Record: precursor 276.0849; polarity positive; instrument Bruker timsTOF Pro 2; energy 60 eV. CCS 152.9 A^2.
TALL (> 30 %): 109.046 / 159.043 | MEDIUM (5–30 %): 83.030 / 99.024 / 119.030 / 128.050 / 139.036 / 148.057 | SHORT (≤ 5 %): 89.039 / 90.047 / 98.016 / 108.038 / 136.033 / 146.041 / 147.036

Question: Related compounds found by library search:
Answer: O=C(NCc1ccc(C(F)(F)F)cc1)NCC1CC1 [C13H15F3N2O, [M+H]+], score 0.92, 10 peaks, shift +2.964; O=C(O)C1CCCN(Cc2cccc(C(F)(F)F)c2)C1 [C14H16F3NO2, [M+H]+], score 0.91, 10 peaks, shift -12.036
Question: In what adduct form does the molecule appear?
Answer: [M+H]+
Question: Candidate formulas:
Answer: C12H12F3NO3 (+2.5 ppm), C10H14F5NS (+3.3 ppm), C10H9N7O3 (+3.4 ppm), C12H15F2NO2S (-5.6 ppm), C8H19FNO4PS (+7.2 ppm); 31 CHNOPSFCl formulas within 10 ppm
Question: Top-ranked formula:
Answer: C12H12F3NO3
Question: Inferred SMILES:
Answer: COC(=O)CNC(=O)Cc1ccccc1C(F)(F)F
Question: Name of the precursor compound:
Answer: methyl 2-{2-[2-(trifluoromethyl)phenyl]acetamido}acetate
